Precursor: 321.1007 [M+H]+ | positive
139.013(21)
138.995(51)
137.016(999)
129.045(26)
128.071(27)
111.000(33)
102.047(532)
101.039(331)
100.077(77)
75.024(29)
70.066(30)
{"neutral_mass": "320.0928", "candidate_formulas": "C16H17ClN2O3 (+2.0 ppm), C10H18F2O9 (+4.8 ppm), C9H22ClN2O6P (+9.4 ppm); 75 CHNOPSFCl formulas within 10 ppm", "formula": "C16H17ClN2O3", "fragments": "111.000 C6H4Cl+; 100.077 C5H10NO+; 70.066 C4H8N+", "diagnostic_ions": "70.066 = pyrrolinium (proline/pyrrolidine immonium)", "smiles": "Cc1nc(CN2CCCC2C(=O)O)oc1-c1ccc(Cl)cc1", "instrument": "Bruker timsTOF Pro 2", "collision_energy": "60 eV", "ccs": "177.5"}
